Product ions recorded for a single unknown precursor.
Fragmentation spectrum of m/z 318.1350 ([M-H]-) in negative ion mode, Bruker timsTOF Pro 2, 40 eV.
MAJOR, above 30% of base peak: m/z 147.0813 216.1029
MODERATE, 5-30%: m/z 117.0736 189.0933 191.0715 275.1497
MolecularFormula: C17H21NO5
Proposed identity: 2-{4-[3-(oxolan-3-yl)benzoyl]morpholin-3-yl}acetic acid
Predicted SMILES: O=C(O)CC1COCCN1C(=O)c1cccc(C2CCOC2)c1
